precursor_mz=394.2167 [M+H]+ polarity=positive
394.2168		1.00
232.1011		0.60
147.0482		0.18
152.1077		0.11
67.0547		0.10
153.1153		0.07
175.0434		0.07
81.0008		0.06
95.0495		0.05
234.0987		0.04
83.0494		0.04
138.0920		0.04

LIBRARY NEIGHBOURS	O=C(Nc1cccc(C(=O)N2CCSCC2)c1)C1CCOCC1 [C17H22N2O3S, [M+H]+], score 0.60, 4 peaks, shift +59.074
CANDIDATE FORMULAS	C15H26F3N7O2 (-1.5 ppm), C20H31N3O3S (+2.1 ppm), C23H27F4N (+3.7 ppm), C22H32ClNO3 (+6.0 ppm), C25H31NOS (-8.2 ppm); 57 CHNOPSFCl formulas within 10 ppm
FORMULA	C20H31N3O3S
FRAGMENTS	232.1011 C10H18NO3S+, 152.1077 C9H14NO+, 147.0482 C6H11O2S+
SMILES	CC(CNC(=O)CC1(CS(C)(=O)=O)CC1)N1CCN(c2ccccc2)CC1
INSTRUMENT	Bruker timsTOF Pro 2
COLLISION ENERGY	stepped 20/40/60 eV
CCS	193.4
